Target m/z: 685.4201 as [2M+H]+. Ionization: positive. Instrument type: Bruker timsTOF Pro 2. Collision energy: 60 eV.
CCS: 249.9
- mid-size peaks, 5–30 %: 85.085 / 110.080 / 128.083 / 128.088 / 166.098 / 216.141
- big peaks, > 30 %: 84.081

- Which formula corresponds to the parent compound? C19H26N4O2
- Common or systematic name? 1-(2-{5-[(dimethylamino)methyl]-1,3,4-oxadiazol-2-yl}piperidin-1-yl)-2-(2-methylphenyl)ethan-1-one
- Candidate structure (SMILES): C1CCN(C(=O)Cc2ccccc2C)C(c2nnc(CN(C)C)o2)C1
